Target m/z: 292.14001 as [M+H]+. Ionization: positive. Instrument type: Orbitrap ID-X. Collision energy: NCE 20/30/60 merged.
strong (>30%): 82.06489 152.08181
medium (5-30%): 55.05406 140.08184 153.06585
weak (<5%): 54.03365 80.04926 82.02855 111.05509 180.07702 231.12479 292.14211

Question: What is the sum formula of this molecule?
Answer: C13H17N5O3
Question: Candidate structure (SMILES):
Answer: Cc1noc(C)c1NC(=O)Cn1nc2n(c1=O)CCCC2
